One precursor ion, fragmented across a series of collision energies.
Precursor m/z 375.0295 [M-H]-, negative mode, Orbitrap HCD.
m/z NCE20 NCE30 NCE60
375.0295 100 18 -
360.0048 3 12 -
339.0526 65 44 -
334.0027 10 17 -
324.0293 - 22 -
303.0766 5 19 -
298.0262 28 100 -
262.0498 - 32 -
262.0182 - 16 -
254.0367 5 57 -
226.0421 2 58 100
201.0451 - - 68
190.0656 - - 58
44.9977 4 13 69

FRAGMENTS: 360.0048 C17H10Cl2N2O3-, 339.0526 C18H12ClN2O3-, 324.0293 C17H9ClN2O3-, 303.0766 C18H11N2O3-, 44.9977 CHO2-
FORMULA: C18H14Cl2N2O3
CLASS: Benzoic acids and derivatives
SMILES: Cc1noc(C)c1-c1cc(Cl)c(Nc2ccccc2C(=O)O)c(Cl)c1
NAME: FB23
